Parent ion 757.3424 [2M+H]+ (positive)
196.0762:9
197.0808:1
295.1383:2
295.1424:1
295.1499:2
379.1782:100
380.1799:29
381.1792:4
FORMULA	C21H22N4O3
FRAGMENTS	379.1782 C21H23N4O3+, 196.0762 C13H10NO+
GROUPS	amide, methoxy, benzene ring, pyridine, pyrrolidine
SMILES	COC1CC(c2nnc(C)o2)N(C(=O)c2cc(C3CC3)nc3ccccc23)C1
INSTRUMENT	Bruker timsTOF Pro 2
COLLISION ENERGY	20/40/60 eV combined
